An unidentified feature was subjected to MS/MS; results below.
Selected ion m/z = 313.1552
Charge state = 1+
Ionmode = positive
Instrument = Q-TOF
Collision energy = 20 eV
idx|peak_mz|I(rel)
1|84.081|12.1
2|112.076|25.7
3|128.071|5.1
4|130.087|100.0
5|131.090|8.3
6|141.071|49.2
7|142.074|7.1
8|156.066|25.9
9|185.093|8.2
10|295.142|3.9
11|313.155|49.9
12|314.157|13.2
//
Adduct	[M+H]+
Formula	C18H20N2O3
Smiles	CC1(C(=O)O)CCN(C(=O)NCc2ccc3ccccc3c2)C1
